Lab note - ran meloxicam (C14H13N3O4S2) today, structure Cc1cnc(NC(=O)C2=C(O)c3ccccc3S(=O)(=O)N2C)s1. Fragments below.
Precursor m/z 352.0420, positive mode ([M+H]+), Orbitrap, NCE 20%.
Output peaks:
| m/z | rel. int. | ion |
|---|---|---|
| 115.0323 | 100 | C4H7N2S+ |
| 141.0117 | 30 | C5H5N2OS+ |
| 184.0541 | 4 | C7H10N3OS+ |
| 352.0430 | 4 | C14H14N3O4S2+ |
